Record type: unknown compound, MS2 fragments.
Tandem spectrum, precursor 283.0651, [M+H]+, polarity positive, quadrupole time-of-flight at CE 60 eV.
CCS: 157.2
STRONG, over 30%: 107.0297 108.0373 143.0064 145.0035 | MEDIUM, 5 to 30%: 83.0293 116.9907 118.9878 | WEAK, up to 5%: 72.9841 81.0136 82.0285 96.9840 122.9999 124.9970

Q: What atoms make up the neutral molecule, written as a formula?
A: C13H12ClFN2O2
Q: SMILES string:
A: Cc1cc(C(=O)N(C)Cc2c(F)cccc2Cl)on1
